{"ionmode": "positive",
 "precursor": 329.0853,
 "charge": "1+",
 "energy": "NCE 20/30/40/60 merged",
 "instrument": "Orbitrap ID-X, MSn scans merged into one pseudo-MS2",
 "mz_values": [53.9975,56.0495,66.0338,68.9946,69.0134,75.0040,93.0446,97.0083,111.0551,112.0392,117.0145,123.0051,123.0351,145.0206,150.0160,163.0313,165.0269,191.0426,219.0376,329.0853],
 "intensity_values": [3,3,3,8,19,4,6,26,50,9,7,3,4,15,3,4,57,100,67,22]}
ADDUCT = [M+H]+
NEUTRAL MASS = 328.0783
CANDIDATE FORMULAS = C9H16F4O8 (-0.3 ppm), C11H22ClN2O3PS (+0.9 ppm), C13H11F3N4O3 (-0.9 ppm); 43 CHNOPSFCl formulas within 5 ppm
FORMULA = C13H11F3N4O3
SMILES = CC(C(=O)Nc1ncccc1O)n1nc(C(F)(F)F)ccc1=O
